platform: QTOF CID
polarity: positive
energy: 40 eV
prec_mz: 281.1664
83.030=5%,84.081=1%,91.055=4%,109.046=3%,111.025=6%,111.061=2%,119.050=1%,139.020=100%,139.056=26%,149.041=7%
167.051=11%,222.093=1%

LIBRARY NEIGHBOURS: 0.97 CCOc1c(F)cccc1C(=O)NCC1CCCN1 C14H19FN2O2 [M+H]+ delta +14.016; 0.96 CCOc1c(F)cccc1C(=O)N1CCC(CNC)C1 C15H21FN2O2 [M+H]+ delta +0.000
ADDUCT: [M+H]+
FORMULA: C15H21FN2O2
FRAGMENTS: 167.051 C9H8FO2+; 149.041 C9H6FO+; 139.056 C8H8FO+; 139.020 C7H4FO2+; 111.025 C6H4FO+
GROUPS: amide; secondary amine; benzene ring; piperidine; aryl fluoride
SMILES: CCOc1c(F)cccc1C(=O)N1CCCC(NC)C1
NAME: 1-(2-ethoxy-3-fluorobenzoyl)-N-methylpiperidin-3-amine
